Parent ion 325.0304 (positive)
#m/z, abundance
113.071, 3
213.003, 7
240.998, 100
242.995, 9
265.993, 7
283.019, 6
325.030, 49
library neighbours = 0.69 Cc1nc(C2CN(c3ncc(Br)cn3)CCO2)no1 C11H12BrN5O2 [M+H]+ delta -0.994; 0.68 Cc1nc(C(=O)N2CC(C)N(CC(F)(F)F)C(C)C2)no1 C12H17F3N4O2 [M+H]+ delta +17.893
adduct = [M+H]+
neutral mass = 324.0222
formula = C12H13BrN4O2
smiles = o1nc(C2CN(c3ccc(Br)cn3)CCO2)nc1C
instrument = Bruker timsTOF Pro 2
collision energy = 20 eV
ccs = 161.5
